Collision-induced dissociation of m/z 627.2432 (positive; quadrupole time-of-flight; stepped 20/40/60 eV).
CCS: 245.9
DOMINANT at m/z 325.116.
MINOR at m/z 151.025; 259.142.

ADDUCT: [2M+Na]+
FORMULA: C16H18N2O4
FRAGMENTS: 325.116 C16H18N2NaO4+
